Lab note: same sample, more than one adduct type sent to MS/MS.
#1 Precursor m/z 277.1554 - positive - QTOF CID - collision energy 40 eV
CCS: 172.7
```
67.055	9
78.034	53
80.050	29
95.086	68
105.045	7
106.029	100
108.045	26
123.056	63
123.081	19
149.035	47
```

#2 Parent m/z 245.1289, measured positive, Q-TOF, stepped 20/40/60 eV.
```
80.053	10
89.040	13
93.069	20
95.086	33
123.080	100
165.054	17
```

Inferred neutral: 276.1481 from 277.1554 as [M+H]+, 276.1478 from 245.1289 as [M+H-CH3OH]+
Identify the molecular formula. C15H20N2O3. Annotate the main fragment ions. from the [M+H]+ precursor, 123.056 C6H7N2O+, 106.029 C6H4NO+, 95.086 C7H11+, 80.050 C5H6N+, 78.034 C5H4N+. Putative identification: methyl 2-(pyridine-3-amido)cycloheptane-1-carboxylate. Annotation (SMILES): COC(=O)C1CCCCCC1NC(=O)c1cccnc1.
